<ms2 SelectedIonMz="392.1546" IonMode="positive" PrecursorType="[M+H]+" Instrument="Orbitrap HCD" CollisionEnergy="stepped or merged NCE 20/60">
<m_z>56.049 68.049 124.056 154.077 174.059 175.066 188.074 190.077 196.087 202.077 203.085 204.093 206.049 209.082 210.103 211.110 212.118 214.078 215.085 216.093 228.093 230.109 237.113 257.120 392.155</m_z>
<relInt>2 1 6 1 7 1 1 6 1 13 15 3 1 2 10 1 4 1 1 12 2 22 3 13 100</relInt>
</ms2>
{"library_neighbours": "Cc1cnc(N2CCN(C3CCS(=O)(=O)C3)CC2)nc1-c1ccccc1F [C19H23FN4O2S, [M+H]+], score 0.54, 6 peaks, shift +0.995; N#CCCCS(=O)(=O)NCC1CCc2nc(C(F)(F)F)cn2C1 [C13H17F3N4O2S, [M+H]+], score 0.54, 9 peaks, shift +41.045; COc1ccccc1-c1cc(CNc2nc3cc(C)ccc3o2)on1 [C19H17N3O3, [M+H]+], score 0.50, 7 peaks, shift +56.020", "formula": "C18H22FN5O2S", "groups": "sulfonamide, benzene ring, piperazine, pyrrolidine, pyrimidine, aryl fluoride", "smiles": "c1(N2CCN(S(=O)(=O)N3CCCC3)CC2)ncnc(-c2ccccc2)c1F"}
